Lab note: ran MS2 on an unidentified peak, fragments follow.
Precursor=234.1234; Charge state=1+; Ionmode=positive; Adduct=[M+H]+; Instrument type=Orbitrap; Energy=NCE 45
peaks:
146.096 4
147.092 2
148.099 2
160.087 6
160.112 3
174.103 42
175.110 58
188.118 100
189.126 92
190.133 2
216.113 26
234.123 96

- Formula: C12H15N3O2
- Functional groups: carboxylic acid; pyridine; pyrazole
- Exam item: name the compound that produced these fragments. 2-{tetramethyl-1H-pyrazolo[3,4-b]pyridin-5-yl}acetic acid
- Predicted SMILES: Cc1nc2c(c(C)nn2C)c(C)c1CC(=O)O
